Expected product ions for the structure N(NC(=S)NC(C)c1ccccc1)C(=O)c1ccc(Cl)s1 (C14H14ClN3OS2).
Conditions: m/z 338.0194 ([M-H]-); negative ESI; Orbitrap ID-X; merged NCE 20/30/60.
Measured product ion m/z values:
57.0087 74
80.9796 88
116.9562 114
138.9960 179
146.0474 66
174.9724 999
